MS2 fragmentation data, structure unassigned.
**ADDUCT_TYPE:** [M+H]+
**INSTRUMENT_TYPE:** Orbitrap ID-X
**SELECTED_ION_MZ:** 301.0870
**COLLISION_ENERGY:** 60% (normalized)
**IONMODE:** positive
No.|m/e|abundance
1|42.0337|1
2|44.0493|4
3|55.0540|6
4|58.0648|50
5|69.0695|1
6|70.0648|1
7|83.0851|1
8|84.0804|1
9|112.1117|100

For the [M+H]+ case the neutral comes to 301.0870 - 1.0073 = 300.0797 Da.
The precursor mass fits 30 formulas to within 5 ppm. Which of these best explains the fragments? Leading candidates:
C14H18Cl2N2O +0.3 ppm, 100%
C8H15F2N4O4P -0.6 ppm, 100%
C13H18ClN2O2P +0.9 ppm, 100%
C9H15ClF2N4O3 -1.2 ppm, 100%
Rather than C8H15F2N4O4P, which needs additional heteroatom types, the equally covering C14H18Cl2N2O is selected (+0.3 ppm, RDBE 6).
Peak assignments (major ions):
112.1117 C7H14N+, loss of C7H5Cl2NO
58.0648 C3H8N+, loss of C11H11Cl2NO
55.0540 C4H7+, loss of C10H12Cl2N2O
44.0493 C2H6N+, loss of C12H13Cl2NO
Structure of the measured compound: 2-(1-azepanyl)-N-(3,5-dichlorophenyl)acetamide, C14H18Cl2N2O, O=C(CN1CCCCCC1)Nc1cc(Cl)cc(Cl)c1.
